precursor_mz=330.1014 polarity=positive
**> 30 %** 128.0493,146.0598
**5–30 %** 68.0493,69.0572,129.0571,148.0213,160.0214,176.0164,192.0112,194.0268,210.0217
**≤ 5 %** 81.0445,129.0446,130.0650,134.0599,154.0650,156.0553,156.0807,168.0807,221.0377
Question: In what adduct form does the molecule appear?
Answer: [M+H]+
Question: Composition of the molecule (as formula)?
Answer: C15H15N5O2S
Question: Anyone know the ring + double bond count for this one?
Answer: 11
Question: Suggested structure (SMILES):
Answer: O=S(=O)(c1cccc2cccnc12)N1CCC(n2ccnn2)C1
Question: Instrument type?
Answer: Orbitrap ID-X
Question: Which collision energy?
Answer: NCE 60
